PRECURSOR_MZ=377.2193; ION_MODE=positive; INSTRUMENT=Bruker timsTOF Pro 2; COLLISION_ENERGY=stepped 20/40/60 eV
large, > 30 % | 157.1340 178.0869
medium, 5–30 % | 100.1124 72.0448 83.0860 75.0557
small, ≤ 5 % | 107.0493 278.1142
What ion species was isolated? [M+H]+. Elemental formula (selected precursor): C19H29N4O4+. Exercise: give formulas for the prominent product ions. 178.0869 C10H12NO2+, 157.1340 C8H17N2O+, 100.1124 C6H14N+. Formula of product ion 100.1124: C6H14N+. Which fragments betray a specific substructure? 107.0493 = hydroxybenzyl. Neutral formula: C19H28N4O4. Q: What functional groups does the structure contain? amide, urea, benzene ring. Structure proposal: CNC(=O)COc1ccc(CNC(=O)NCC(=O)NC2CCCCC2)cc1.
